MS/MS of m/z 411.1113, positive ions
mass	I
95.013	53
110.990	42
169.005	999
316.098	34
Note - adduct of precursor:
[M+H]+
Possible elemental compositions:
C16H24Cl2F4O3 (+0.4 ppm), C22H19ClN2O4 (+1.7 ppm), C14H17F3N4O7 (-2.2 ppm), C10H22ClF3N8S2 (-2.3 ppm), C19H23Cl2F3O2 (+3.2 ppm); 112 CHNOPSFCl formulas within 5 ppm
What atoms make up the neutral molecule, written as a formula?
C22H19ClN2O4
Product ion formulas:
169.005 C8H6ClO2+; 95.013 C5H3O2+
Putative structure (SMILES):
COc1ccc(Cl)cc1C(=O)Nc1ccc2c(c1)CCCN2C(=O)c1ccco1
MS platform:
Orbitrap ID-X
Which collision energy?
NCE 45
